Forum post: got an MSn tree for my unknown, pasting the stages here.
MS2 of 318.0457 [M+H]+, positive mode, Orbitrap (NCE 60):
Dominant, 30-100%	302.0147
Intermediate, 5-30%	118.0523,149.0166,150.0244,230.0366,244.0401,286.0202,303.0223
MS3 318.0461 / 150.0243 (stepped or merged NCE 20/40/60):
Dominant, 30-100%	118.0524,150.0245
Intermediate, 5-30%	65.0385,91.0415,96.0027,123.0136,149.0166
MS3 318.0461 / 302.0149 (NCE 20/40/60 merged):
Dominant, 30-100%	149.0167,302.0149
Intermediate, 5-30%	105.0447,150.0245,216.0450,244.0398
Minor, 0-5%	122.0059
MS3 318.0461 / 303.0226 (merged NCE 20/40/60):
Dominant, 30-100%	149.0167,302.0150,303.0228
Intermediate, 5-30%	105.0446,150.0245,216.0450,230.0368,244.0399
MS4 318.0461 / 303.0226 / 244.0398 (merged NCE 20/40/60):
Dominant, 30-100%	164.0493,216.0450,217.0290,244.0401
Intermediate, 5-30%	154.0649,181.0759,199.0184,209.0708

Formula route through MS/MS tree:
C15H13ClN3OS+, minus CH4 gives C14H9ClN3OS+
C15H13ClN3OS+, minus CH3 gives C14H10ClN3OS+, minus CHNS gives C13H9ClN2O+
Question: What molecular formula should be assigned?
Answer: C15H12ClN3OS
Question: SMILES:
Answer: COc1ccc(Cl)cc1-c1n[nH]c(=S)n1-c1ccccc1
